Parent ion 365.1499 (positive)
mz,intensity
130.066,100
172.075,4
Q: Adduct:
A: [M+H]+
Q: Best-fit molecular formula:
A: C21H20N2O4
Q: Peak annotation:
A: 172.075 C11H10NO+; 130.066 C9H8N+
Q: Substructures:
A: carboxylic acid, amide, benzene ring
Q: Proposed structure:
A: CC(=O)N1C=Cc2ccccc2C1CC(=O)NC(C(=O)O)c1ccccc1
Q: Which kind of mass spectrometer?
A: Bruker timsTOF Pro 2
Q: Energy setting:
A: 40 eV
Q: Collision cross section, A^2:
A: 267.6
